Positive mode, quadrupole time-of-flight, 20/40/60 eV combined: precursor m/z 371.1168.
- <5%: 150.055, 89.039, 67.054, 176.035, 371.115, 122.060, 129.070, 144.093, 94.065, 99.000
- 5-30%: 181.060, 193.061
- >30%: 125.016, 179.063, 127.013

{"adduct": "[M+H]+", "fragments": "193.061 C9H9N2O3+, 179.063 C11H12Cl+, 125.016 C7H6Cl+", "diagnostic_ions": "125.016 = chlorobenzyl", "formula": "C20H19ClN2O3", "groups": "amide, lactam, benzene ring, aryl chloride", "smiles": "O=C1COc2ccc(C(=O)NC(c3ccc(Cl)cc3)C3CCC3)cc2N1"}
